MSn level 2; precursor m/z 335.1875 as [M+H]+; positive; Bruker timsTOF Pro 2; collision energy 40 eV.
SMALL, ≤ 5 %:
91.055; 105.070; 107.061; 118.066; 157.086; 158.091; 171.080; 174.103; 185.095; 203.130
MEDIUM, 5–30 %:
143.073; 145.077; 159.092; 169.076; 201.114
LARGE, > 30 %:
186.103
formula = C20H22N4O
fragments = 201.114 C11H13N4+, 186.103 C11H12N3+, 174.103 C10H12N3+, 169.076 C11H9N2+, 145.077 C9H9N2+, 143.073 C10H9N+, 118.066 C8H8N+, 105.070 C8H9+
smiles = Cc1cc(C)n(-c2ccc(CNC(=O)CCc3ccccc3)cn2)n1
